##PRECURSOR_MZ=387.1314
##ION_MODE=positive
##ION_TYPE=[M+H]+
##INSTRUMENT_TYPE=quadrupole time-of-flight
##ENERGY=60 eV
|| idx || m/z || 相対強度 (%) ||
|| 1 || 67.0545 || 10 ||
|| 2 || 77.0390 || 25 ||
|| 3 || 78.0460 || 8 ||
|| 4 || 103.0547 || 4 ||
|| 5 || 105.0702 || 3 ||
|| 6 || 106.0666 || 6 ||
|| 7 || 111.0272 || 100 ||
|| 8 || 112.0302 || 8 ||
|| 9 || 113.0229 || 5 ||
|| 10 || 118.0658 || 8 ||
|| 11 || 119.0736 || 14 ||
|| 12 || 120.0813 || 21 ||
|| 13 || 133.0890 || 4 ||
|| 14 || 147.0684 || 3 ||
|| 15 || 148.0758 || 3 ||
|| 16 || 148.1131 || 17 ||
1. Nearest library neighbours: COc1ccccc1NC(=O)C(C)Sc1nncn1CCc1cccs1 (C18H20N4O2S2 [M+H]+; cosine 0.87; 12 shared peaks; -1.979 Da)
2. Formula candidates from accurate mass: C18H21ClF6 (+1.4 ppm), C19H22N4OS2 (+1.6 ppm), C10H21Cl2FN10O (-5.1 ppm); 139 CHNOPSFCl formulas within 10 ppm
3. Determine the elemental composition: C19H22N4OS2
4. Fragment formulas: 120.0813 C8H10N+; 111.0272 C6H7S+; 77.0390 C6H5+
5. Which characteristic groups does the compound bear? amide, thioether, benzene ring, thiophene
6. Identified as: N-(4-ethylphenyl)-2-({4-[2-(thiophen-2-yl)ethyl]-4H-1,2,4-triazol-3-yl}sulfanyl)propanamide
7. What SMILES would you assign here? CCc1ccc(NC(=O)C(C)Sc2nncn2CCc2cccs2)cc1
